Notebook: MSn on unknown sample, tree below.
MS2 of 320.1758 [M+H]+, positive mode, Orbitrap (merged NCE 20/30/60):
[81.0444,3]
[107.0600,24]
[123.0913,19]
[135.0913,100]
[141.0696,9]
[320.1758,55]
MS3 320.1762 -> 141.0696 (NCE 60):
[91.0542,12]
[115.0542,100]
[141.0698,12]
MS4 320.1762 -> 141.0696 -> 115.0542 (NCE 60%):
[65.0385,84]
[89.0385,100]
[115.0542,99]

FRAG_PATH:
C20H22N3O+ -(C9H13N3O)-> C11H9+ -(C2H2)-> C9H7+
1. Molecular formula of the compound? C20H21N3O
2. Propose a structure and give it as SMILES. O=C(Cc1cccc2ccccc12)NCc1cnn2c1CCCC2
